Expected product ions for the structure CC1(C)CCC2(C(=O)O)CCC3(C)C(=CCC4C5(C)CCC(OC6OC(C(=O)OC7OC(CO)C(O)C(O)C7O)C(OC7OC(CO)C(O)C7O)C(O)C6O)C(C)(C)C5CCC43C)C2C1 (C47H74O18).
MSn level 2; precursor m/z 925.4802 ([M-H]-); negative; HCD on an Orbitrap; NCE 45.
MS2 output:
{59.013, 1000} C2H3O2-;{71.013, 832} C3H3O2-;{89.024, 838} C3H5O3-;{569.382, 240}
